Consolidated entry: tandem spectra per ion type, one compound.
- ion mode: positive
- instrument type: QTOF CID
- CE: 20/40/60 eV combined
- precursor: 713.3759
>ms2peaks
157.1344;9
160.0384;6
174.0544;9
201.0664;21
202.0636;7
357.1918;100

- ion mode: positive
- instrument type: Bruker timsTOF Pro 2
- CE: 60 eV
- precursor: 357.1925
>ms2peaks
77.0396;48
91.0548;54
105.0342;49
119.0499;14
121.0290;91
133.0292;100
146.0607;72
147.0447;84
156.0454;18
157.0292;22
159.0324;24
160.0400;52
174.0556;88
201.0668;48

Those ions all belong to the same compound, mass 356.1843 from 713.3759 as [2M+H]+; 356.1852 from 357.1925 as [M+H]+.
{"formula": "C19H24N4O3", "fragments": "from the [2M+H]+ precursor, 357.1918 C19H25N4O3+; 201.0664 C11H9N2O2+; 174.0544 C10H8NO2+; 160.0384 C9H6NO2+; 157.1344 C8H17N2O+", "smiles": "Cn1cc(Oc2ccccc2C(=O)N2CCN(C3CCOC3)CC2)cn1"}
